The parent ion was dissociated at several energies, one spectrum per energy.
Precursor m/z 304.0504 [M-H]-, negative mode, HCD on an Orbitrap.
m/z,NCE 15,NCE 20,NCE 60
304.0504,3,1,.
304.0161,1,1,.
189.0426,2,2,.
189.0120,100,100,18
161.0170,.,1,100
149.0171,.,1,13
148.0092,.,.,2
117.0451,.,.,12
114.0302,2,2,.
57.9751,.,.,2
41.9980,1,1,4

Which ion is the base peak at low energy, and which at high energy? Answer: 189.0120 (C9H5N2OS-) and 161.0170 (C8H5N2S-), respectively.
Question: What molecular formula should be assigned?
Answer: C12H11N5O3S
Question: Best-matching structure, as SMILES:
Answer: c1(SCC(=O)Nc2nonc2OC)nc2ccccc2[nH]1
